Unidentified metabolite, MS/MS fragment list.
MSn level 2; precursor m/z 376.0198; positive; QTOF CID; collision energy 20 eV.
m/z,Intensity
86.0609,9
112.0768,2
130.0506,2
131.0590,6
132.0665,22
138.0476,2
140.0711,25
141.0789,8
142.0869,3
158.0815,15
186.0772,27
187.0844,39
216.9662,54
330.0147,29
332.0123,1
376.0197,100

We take [M+H]+, so the intact neutral weighs 376.0198 - 1.0073 = 375.0125 Da.
Elemental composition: C14H15BrFNO5, +2.0 ppm, RDBE 7.
Sub-formulas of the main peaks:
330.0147 C13H14BrFNO3+, loss of formic acid (or H2O + CO) (CH2O2)
216.9662 C8H7BrFO+, loss of C6H9NO4
187.0844 C8H13NO4+, loss of C6H3BrFO
158.0815 C7H12NO3+, loss of C7H4BrFO2
141.0789 C7H11NO2+, loss of C7H5BrFO3
140.0711 C7H10NO2+, loss of C7H6BrFO3
132.0665 C5H10NO3+, loss of C9H6BrFO2
131.0590 C5H9NO3+, loss of C9H7BrFO2
86.0609 C4H8NO+, loss of C10H8BrFO4
Solution: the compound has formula C14H15BrFNO5 and SMILES CC(Oc1ccc(F)cc1Br)C(=O)N1CCOC(C(=O)O)C1.
